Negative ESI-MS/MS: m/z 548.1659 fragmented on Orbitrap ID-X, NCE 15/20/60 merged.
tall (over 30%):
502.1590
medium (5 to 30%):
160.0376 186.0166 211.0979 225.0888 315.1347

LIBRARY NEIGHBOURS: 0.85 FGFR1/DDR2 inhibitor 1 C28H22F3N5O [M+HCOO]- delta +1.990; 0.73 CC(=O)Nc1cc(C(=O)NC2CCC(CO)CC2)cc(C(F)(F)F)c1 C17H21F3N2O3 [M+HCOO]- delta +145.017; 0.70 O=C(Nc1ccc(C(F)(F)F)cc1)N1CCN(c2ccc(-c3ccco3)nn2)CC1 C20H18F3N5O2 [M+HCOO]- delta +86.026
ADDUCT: [M+HCOO]-
NEUTRAL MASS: 503.1681
CANDIDATE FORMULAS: C26H20F3N7O (-0.9 ppm), C20H30N3O10P (+1.6 ppm), C19H26F5N3O7 (-2.8 ppm), C23H29N5O4S2 (+3.2 ppm), C14H27ClFN9O8 (+4.3 ppm); 177 CHNOPSFCl formulas within 5 ppm
FORMULA: C26H20F3N7O
FRAGMENTS: 502.1590 C26H19F3N7O-, 225.0888 C11H9N6-
RDBE: 19
CLASS: Benzenoids > Benzene and substituted derivatives > Anilides
GROUPS: amide; aniline nitrogen; benzene ring; pyridine; pyrazole; pyrimidine; trifluoromethyl
SMILES: Cc1ccc(C(=O)Nc2cccc(C(F)(F)F)c2)cc1Nc1nc(-c2cccnc2)nc2nn(C)cc12
NAME: NVP-BHG712 isomer
